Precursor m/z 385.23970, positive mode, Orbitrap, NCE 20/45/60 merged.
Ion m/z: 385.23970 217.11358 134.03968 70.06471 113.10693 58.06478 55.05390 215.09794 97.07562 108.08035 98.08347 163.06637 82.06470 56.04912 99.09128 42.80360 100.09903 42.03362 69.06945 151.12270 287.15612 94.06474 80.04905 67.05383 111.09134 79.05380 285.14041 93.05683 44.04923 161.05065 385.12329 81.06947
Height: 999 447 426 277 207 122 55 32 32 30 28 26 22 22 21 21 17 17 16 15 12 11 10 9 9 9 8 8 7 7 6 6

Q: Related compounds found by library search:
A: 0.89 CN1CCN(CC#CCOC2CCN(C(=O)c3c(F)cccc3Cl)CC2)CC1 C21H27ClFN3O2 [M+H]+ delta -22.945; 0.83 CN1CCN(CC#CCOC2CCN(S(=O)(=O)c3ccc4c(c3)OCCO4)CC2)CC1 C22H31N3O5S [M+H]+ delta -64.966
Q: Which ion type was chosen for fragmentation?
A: [M+H]+
Q: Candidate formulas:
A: C22H29FN4O (-0.3 ppm), C22H37FS2 (+0.9 ppm), C14H31ClF2N8 (-1.1 ppm), C15H26F2N10 (+3.7 ppm), C19H35F3O2S (+3.7 ppm); 23 CHNOPSFCl formulas within 5 ppm
Q: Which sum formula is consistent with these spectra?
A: C22H29FN4O
Q: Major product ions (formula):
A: 217.11358 C13H14FN2+, 134.03968 C8H5FN+, 70.06471 C4H8N+
Q: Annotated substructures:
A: tertiary amine; nitrile; benzene ring; piperidine; piperazine; aryl fluoride; alkyne
Q: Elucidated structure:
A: CN1CCN(CC#CCOC2CCN(Cc3ccc(C#N)cc3F)CC2)CC1
